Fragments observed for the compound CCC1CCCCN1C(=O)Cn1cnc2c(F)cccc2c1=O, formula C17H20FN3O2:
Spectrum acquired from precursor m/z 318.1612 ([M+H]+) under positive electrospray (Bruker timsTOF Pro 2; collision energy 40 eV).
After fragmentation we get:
strong (>30%): 112.113 126.129
medium (5-30%): 84.081 95.086 98.097 150.036 177.047 318.162
weak (<5%): 147.037 154.124 179.063
